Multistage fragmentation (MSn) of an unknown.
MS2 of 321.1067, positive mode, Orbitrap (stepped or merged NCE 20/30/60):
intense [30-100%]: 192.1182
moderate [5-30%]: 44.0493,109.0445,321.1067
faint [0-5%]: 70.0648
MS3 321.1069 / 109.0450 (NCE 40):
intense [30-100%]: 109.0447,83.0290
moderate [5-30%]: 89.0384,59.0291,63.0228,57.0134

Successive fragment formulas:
C16H18FN2O2S+, minus C9H12N2O2S gives C7H6F+
Name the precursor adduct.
[M+H]+
From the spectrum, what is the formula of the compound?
C16H17FN2O2S
Deduced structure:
C(=O)(O)c1csc(CN2CCCC2Cc2ccc(F)cc2)n1
